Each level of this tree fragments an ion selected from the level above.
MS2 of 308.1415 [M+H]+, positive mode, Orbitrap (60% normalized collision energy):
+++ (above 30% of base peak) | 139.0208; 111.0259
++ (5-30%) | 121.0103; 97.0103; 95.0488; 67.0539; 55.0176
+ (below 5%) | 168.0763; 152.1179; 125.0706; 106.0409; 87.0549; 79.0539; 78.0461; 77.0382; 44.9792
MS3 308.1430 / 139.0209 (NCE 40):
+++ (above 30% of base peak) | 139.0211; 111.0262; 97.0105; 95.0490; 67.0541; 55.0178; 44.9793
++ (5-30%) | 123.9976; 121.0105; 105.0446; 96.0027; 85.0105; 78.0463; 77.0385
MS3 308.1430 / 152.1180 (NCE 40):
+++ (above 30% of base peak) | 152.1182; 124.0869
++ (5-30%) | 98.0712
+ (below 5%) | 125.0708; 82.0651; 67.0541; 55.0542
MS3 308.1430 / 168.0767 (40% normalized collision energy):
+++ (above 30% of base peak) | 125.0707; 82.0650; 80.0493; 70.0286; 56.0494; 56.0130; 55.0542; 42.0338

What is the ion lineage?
C15H22N3O2S+, minus C8H15N3O gives C7H7OS+
C15H22N3O2S+, minus C7H8O2S gives C8H14N3+
C15H22N3O2S+, minus C8H12S gives C7H10N3O2+
Question: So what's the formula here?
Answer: C15H21N3O2S
Question: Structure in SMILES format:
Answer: CCc1ccsc1C(=O)N1CCC(N2CCNC2=O)CC1
